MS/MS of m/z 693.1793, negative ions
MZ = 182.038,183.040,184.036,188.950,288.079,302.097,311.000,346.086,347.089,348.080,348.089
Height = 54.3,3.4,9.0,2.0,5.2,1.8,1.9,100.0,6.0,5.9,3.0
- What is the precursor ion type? [2M-H]-
- What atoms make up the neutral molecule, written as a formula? C18H18ClNO4
- Precursor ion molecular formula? C36H35Cl2N2O8-
- Can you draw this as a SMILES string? Cc1ccc(C(=O)N(C)Cc2ccc(OCC(=O)O)cc2)cc1Cl
- Instrument: Bruker timsTOF Pro 2
- Which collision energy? 20/40/60 eV combined
- CCS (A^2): 251.6
